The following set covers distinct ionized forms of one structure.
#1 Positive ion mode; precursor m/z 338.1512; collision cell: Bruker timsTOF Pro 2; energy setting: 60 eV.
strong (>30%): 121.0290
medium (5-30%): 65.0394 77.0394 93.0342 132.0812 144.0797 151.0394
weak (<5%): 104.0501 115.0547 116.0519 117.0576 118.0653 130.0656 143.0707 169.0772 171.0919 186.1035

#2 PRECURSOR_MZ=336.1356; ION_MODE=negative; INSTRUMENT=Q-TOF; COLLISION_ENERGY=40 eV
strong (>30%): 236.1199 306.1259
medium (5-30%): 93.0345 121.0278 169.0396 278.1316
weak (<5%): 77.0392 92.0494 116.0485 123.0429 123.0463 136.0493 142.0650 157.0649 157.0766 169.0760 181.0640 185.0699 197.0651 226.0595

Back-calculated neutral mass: 337.1439 from 338.1512 as [M+H]+; 337.1429 from 336.1356 as [M-H]-.
1. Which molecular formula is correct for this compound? C19H19N3O3
2. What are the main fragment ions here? from the [M+H]+ precursor, 151.0394 C8H7O3+; 121.0290 C7H5O2+; 93.0342 C6H5O+; 77.0394 C6H5+; 65.0394 C5H5+
3. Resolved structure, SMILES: CCc1c(NC(=O)c2occ3c2CCOC3)cnn1-c1ccccc1
